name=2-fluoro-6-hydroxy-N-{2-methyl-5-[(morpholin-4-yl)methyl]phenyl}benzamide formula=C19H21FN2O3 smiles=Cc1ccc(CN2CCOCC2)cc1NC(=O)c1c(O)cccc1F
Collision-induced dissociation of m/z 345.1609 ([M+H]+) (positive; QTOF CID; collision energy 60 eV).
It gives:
77.039 16
80.050 7
83.030 14
91.055 17
93.070 27
103.055 8
120.081 94
139.019 100
CCS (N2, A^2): 184.1
